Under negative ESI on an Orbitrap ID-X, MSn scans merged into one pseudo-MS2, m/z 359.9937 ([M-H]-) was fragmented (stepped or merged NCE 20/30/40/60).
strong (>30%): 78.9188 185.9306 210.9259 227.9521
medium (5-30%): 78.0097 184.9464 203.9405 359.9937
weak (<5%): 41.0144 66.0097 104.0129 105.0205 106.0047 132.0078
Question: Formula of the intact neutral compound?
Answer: C10H12BrN5O5
Question: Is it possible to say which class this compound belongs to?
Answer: Nucleosides, nucleotides, and analogues > Purine nucleosides
Question: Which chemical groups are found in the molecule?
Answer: alcohol, imidazole, pyrimidine, aryl bromide
Question: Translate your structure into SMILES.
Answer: Nc1nc(=O)c2nc(Br)n(C3OC(CO)C(O)C3O)c2[nH]1
Question: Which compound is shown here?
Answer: 8-Bromoguanosine
